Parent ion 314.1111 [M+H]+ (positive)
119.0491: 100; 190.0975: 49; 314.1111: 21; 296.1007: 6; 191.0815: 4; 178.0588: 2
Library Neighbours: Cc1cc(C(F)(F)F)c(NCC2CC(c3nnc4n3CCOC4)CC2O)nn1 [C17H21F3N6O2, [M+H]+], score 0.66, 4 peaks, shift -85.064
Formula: C14H14F3N3O2
Neutral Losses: H2O (water) to 296.1007
Class: Azoles / Oxadiazoles
Name: 4,4,4-trifluoro-N-{[5-(3-methylphenyl)-1,2,4-oxadiazol-3-yl]methyl}butanamide
Smiles: Cc1cccc(-c2nc(CNC(=O)CCC(F)(F)F)no2)c1
Instrument: Orbitrap ID-X
Collision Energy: 20% (normalized)
